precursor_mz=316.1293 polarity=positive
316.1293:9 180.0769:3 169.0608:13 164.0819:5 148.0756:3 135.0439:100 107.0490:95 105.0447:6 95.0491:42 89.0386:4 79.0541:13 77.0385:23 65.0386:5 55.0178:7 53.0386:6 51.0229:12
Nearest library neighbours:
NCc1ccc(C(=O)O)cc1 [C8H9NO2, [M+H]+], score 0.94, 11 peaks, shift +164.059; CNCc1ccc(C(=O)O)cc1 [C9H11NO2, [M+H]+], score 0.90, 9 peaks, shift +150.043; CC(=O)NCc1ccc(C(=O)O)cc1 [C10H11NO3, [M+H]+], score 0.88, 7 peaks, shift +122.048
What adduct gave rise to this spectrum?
[M+H]+
Neutral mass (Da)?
315.1219
Formula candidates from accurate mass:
C16H17N3O4 (+0.4 ppm), C14H19F2N3OS (+1.1 ppm), C11H18ClN7O2 (+3.1 ppm), C12H24F2NO2PS (-4.2 ppm); 22 CHNOPSFCl formulas within 5 ppm
Give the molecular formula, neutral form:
C16H17N3O4
Any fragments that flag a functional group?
77.0385 = phenyl
Count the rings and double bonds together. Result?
10
SMILES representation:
c1cc(C(=O)O)ccc1CN(C)C(=O)c1c(C)c(C)n[nH]c1=O
MS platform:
Orbitrap ID-X, MSn scans merged into one pseudo-MS2
Which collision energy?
merged NCE 20/30/40/60
